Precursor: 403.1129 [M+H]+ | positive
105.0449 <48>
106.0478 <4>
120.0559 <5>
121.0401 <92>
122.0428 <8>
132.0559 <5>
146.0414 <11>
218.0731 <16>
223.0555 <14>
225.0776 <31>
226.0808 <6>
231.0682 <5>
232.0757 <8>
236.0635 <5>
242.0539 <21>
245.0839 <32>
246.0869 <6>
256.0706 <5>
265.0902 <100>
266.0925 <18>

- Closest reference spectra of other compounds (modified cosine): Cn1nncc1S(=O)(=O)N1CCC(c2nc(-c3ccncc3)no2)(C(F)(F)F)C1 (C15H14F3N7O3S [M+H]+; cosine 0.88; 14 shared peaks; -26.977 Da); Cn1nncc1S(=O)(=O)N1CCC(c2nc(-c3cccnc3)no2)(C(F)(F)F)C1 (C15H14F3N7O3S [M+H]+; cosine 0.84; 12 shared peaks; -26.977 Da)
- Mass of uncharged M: 402.1052
- Which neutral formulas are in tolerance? C18H13F3N6O2 (+1.0 ppm), C11H18F3N6O5P (+6.9 ppm), C13H20F2N2O10 (-7.4 ppm), C17H21Cl2FN4O2 (+7.6 ppm), C18H27O4PS2 (-8.0 ppm); 202 CHNOPSFCl formulas within 10 ppm
- Formula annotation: C18H13F3N6O2
- Best-matching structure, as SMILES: C(F)(F)(F)C1(c2nc(-c3cccnc3)no2)CCN(C(=O)c2ccc(C#N)[nH]2)C1
- MS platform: Bruker timsTOF Pro 2
- Energy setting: 60 eV
- CCS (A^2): 181.2
